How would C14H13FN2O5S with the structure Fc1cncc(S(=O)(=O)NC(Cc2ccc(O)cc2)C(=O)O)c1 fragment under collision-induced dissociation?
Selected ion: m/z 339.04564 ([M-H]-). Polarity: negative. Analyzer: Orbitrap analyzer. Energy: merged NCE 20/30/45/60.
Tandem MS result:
strong (>30%): 96.02540 159.98679 339.04523
medium (5-30%): 111.03654 174.99783
weak (<5%): 50.00345 76.01923 119.04994 163.03951
